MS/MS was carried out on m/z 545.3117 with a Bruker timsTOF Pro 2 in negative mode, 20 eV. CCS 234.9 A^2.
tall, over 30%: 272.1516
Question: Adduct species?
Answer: [2M-H]-
Question: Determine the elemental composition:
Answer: C14H19N5O
